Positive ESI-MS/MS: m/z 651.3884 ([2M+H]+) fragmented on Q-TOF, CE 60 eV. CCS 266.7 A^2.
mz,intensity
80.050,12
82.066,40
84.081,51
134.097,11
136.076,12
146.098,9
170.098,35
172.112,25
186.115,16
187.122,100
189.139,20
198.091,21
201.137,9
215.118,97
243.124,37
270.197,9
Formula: C18H23N5O
Diagnostic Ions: 84.081 = tetrahydropyridinium (piperidine type)
Name: 4-methyl-1-[5-methyl-1-(piperidin-4-yl)-1H-1,2,3-triazole-4-carbonyl]-2,3-dihydro-1H-indole
Smiles: Cc1cccc2c1CCN2C(=O)c1nnn(C2CCNCC2)c1C
